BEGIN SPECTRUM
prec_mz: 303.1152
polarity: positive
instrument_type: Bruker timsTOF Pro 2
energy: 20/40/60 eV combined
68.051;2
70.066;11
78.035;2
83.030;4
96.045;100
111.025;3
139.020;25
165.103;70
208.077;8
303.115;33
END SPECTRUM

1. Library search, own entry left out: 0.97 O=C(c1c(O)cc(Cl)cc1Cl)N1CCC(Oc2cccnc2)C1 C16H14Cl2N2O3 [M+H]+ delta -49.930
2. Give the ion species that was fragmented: [M+H]+
3. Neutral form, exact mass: 302.1067
4. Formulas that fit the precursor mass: C16H15FN2O3 (+4.1 ppm), C9H18N8S2 (-5.5 ppm), C19H14N2O2 (+7.9 ppm); 50 CHNOPSFCl formulas within 10 ppm
5. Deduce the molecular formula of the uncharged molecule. C16H15FN2O3
6. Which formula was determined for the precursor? C16H16FN2O3+
7. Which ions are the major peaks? 208.077 C11H11FNO2+, 139.020 C7H4FO2+, 83.030 C5H4F+, 70.066 C4H8N+
8. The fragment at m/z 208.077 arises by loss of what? C5H5NO
9. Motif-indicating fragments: 70.066 = pyrrolinium (proline/pyrrolidine immonium)
10. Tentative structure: O=C(c1ccc(F)cc1O)N1CCC(Oc2cccnc2)C1
11. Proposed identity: 5-fluoro-2-[3-(pyridin-3-yloxy)pyrrolidine-1-carbonyl]phenol
